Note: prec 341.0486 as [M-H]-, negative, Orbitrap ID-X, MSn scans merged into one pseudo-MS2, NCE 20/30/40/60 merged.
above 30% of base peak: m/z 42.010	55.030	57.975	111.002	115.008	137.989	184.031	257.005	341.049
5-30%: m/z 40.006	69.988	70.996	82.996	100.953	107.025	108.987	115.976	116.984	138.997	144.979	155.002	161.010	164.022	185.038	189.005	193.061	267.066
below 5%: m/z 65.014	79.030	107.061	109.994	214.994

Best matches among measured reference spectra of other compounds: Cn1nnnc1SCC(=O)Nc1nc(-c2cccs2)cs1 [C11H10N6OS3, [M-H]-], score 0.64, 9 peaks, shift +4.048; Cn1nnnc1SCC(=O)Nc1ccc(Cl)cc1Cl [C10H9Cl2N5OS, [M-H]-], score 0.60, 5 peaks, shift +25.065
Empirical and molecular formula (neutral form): C11H14N6O3S2
Assign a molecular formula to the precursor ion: C11H13N6O3S2-
Interpret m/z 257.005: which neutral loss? C2H4N4
Resolved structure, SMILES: CCOC(=O)c1sc(NC(=O)CSc2nnnn2C)nc1C
